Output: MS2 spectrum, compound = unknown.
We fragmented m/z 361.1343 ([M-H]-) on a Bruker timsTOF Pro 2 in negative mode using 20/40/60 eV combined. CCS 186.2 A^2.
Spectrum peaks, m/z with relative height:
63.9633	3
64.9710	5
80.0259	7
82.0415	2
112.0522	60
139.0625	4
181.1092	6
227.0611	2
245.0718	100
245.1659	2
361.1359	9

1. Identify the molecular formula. C17H22N4O3S
2. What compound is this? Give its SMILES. O(C)Cc1nc2n(n1)CCCC2NS(=O)(=O)C1Cc2ccccc2C1
3. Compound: N-[2-(methoxymethyl)-5H,6H,7H,8H-[1,2,4]triazolo[1,5-a]pyridin-8-yl]-2,3-dihydro-1H-indene-2-sulfonamide
